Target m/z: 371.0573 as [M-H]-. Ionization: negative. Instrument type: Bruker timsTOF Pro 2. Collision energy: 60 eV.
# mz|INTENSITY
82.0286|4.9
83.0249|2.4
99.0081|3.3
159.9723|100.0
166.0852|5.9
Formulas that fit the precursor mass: C16H18Cl2N2O4 (+0.6 ppm), C11H21Cl2F3N2O2S (-1.9 ppm), C15H14F6O2S (+7.3 ppm), C20H12N4O2S (-9.5 ppm); 173 CHNOPSFCl formulas within 10 ppm. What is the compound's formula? C16H18Cl2N2O4. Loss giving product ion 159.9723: C10H13NO4. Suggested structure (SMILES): O=C(O)CCC(=O)N1CCCCC1C(=O)Nc1cc(Cl)ccc1Cl.
